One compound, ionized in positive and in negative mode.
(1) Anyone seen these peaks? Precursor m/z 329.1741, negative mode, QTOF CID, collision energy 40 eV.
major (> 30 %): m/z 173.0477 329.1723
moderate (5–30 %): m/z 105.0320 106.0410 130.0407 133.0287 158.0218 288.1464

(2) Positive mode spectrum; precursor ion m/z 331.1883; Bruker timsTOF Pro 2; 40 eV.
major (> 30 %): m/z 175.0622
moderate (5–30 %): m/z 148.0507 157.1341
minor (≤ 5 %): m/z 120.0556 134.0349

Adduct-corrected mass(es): 330.1814 from 329.1741 as [M-H]-; 330.1810 from 331.1883 as [M+H]+.
- Formula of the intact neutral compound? C16H22N6O2
- For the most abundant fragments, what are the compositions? from the [M+H]+ precursor, 175.0622 C8H7N4O+, 157.1341 C8H17N2O+, 148.0507 C7H6N3O+, 120.0556 C6H6N3+
- Deduced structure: CN1CCC2OCCN(C(=O)c3c[nH]nc3-c3cnn(C)c3)C2C1
